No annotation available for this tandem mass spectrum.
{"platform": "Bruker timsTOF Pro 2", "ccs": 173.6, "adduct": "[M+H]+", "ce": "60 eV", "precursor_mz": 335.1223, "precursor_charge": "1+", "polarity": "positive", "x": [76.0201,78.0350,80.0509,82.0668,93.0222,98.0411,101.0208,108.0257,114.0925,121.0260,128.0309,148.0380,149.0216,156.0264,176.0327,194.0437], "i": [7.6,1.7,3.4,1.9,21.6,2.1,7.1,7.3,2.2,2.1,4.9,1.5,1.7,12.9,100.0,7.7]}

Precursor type [M+H]+; M(neutral) = 335.1223 - 1.0073 = 334.1150 Da.
Mass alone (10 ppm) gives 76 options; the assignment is C14H17F3N2O4, error +2.9 ppm, RDBE 6.
Proposed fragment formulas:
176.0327 C7H5F3NO+, loss of C7H13NO3
128.0309 C6H4F2N+, loss of C8H14FNO4
101.0208 C2H4F3O+, loss of C12H14N2O3
The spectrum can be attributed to [(2S,4R)-4-methoxy-1-[5-(2,2,2-trifluoroethoxy)pyridine-2-carbonyl]pyrrolidin-2-yl]methanol, C14H17F3N2O4, COC1CC(CO)N(C(=O)c2ccc(OCC(F)(F)F)cn2)C1.
